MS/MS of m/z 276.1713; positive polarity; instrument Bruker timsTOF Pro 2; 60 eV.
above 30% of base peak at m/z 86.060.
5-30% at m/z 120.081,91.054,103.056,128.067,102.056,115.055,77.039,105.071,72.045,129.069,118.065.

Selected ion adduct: [M+H]+. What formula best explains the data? C15H21N3O2. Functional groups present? amide; secondary amine; benzene ring; piperazine; morpholine. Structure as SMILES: C1COC(C(=O)N2CCNCC2c2ccccc2)CN1.
